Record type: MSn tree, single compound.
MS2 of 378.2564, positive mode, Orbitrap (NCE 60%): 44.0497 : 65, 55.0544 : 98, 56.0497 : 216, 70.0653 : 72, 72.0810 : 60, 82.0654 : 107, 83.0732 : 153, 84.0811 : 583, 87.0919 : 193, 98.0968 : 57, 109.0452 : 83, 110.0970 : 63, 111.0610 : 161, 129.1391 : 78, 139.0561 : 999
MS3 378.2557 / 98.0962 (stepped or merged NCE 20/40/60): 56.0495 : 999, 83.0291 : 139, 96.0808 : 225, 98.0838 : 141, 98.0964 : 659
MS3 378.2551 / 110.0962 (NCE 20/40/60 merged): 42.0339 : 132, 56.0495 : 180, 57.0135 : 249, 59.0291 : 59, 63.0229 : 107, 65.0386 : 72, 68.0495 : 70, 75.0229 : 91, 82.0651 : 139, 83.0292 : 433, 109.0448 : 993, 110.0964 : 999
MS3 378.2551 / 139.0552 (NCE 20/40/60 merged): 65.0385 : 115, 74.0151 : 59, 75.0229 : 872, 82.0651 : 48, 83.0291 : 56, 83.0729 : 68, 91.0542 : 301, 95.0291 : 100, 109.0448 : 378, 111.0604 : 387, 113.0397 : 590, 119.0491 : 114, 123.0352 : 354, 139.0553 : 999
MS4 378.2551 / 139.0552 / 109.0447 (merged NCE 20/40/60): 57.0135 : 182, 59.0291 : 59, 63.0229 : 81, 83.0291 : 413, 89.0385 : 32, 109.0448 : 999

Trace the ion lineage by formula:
C21H33FN3O2+, minus C15H21FN2O2 gives C6H12N+
C21H33FN3O2+, minus C14H21FN2O2 gives C7H12N+
C21H33FN3O2+, minus C13H25N3O gives C8H8FO+, minus CH2O gives C7H6F+
- Adduct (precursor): [M+H]+
- Composition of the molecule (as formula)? C21H32FN3O2
- Structure, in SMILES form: CC(Oc1cccc(F)c1)C(=O)N1CCC(N2CCN(C(C)C)CC2)CC1
